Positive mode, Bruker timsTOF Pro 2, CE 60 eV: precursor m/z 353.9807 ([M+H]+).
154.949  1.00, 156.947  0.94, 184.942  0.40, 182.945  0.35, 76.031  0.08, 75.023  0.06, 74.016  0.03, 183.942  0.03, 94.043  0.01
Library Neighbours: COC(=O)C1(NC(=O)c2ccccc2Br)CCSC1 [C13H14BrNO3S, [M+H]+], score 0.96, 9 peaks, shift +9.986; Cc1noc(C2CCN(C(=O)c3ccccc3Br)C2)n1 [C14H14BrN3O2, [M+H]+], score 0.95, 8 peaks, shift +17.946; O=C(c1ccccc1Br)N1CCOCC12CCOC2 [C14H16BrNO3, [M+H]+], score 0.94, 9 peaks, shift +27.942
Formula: C14H12BrNO3S
Fragments: 182.945 C7H4BrO+, 154.949 C6H4Br+, 76.031 C6H4+, 75.023 C6H3+, 74.016 C6H2+
Smiles: c1(NC(=O)c2ccccc2Br)cccc(S(C)(=O)=O)c1
